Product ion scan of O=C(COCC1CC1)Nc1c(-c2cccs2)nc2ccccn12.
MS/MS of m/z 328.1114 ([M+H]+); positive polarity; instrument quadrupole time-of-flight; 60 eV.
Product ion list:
intense: m/z 200.041	78.034	79.041
moderate: m/z 187.033	122.006	228.059	183.080
Ion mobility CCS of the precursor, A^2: 178.5
